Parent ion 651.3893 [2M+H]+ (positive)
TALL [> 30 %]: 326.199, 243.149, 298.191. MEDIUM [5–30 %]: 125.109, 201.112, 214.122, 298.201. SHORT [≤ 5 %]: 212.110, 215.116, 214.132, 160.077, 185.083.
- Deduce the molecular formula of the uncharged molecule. C18H23N5O
- Which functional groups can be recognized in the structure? methoxy; tertiary amine; benzene ring; indole; piperidine
- Annotation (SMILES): COc1ccc2[nH]cc(C3CCN(Cc4cnnn4C)CC3)c2c1
- Instrument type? Bruker timsTOF Pro 2
- Energy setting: stepped 20/40/60 eV
- Collision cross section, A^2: 258.2
